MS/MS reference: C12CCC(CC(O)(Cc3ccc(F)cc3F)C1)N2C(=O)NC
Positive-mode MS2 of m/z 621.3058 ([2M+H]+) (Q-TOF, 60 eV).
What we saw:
**Minor (below 5%)** 84.081; 105.070; 141.051
**Moderate (5-30%)** 79.054; 219.098
**Major (above 30% of base peak)** 254.135; 311.156
CCS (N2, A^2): 240.8
